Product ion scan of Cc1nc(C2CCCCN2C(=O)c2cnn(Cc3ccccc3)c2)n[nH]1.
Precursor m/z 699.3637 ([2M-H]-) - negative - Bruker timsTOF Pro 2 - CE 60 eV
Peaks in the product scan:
349.1772 (100), 148.0885 (14), 200.0830 (6), 165.1138 (6), 157.0760 (4)
CCS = 256.2
